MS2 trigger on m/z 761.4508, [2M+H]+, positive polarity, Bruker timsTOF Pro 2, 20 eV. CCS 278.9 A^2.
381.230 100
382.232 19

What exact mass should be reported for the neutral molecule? 380.2212. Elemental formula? C22H28N4O2. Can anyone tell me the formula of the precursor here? C44H57N8O4+. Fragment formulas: 381.230 C22H29N4O2+. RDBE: 11.
